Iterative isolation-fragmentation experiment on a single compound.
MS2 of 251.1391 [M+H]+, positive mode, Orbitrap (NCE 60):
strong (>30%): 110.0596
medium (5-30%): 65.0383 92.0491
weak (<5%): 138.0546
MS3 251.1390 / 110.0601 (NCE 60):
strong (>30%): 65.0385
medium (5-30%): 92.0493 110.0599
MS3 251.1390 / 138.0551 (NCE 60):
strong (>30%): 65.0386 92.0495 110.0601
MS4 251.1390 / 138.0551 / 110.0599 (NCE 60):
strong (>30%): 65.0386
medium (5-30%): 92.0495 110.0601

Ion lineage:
C13H19N2O3+, minus C7H11NO2 gives C6H8NO+
C13H19N2O3+, minus C6H11NO gives C7H8NO2+, minus CO gives C6H8NO+
Molecular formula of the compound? C13H18N2O3. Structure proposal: Cc1cccnc1C(=O)NC(CC(C)C)C(=O)O.
